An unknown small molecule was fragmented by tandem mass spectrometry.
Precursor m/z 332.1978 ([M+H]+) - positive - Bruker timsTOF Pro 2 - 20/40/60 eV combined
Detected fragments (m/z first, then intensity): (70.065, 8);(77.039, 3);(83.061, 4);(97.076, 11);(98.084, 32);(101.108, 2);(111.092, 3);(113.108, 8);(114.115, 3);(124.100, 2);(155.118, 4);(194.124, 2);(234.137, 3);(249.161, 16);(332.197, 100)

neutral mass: 331.1896
diagnostic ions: 77.039 = phenyl
formula: C18H25N3O3
groups: alcohol; tertiary amine; benzene ring; piperazine
name: 1-{4-[(5-methyl-1,2-oxazol-3-yl)methyl]piperazin-1-yl}-3-phenoxypropan-2-ol
smiles: o1nc(CN2CCN(CC(O)COc3ccccc3)CC2)cc1C
